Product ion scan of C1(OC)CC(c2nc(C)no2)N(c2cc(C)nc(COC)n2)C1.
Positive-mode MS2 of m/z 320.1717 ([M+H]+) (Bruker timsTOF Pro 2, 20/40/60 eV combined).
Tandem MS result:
MZ           rel_int      ion
--------------------------------------
320.1737     100.0        C15H22N5O3+
236.1402     43.7         C12H18N3O2+
204.1139     20.9         C11H14N3O+
172.0877     19.3         C10H10N3+
173.0949     10.7
131.0613     6.0          C8H7N2+
148.0741     5.1
174.1028     4.9          C10H12N3+
80.0508      4.9          C5H6N+
153.1031     3.4          C8H13N2O+
81.0469      3.0          C4H5N2+
192.1140     2.5          C10H14N3O+
160.0880     2.2          C9H10N3+
133.0768     2.1          C8H9N2+
121.0768     2.0          C7H9N2+
